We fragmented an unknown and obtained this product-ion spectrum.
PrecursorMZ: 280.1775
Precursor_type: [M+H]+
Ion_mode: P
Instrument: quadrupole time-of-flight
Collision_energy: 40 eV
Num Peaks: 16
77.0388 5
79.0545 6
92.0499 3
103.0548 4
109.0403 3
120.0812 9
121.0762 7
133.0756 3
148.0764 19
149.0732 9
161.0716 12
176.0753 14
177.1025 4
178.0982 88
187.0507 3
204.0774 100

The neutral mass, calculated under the [M+H]+ assumption, is 280.1775 - 1.0073 = 279.1702 Da.
There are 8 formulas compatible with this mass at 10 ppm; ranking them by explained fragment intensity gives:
C13H21N5O2 +2.5 ppm, 56%
C8H22ClN9 +5.6 ppm, 47%
C10H25N5O2S -9.6 ppm, 8%
C10H22FN5O3 -1.6 ppm, 3%
C11H26N3O3P -3.4 ppm, 3%
Formula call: C13H21N5O2 | +2.5 ppm | RDBE 6
Fragment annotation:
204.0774 C10H10N3O2+, loss of C3H12N2
178.0982 C9H12N3O+, loss of C4H10N2O
161.0716 C9H9N2O+, loss of C4H13N3O
149.0732 C8H9N2O+, loss of C5H13N3O
148.0764 C9H10NO+, loss of C4H12N4O
133.0756 C8H9N2+, loss of C5H13N3O2
121.0762 C7H9N2+, loss of C6H13N3O2
120.0812 C8H10N+, loss of C5H12N4O2
92.0499 C6H6N+, loss of C7H16N4O2
Result: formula C13H21N5O2, SMILES NC(=O)c1cc(C2CCCN(C(=O)NC(C)C)C2)n[nH]1
